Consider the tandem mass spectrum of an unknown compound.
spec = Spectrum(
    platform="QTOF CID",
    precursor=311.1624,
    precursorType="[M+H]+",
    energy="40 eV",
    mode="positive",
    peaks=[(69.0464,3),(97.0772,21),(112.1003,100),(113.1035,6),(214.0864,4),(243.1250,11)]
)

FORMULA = C16H18N6O
SMILES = CCN1CCN(C(=O)c2ccc(C#N)cn2)CC1c1ncc[nH]1
NAME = 6-[4-ethyl-3-(1H-imidazol-2-yl)piperazine-1-carbonyl]pyridine-3-carbonitrile
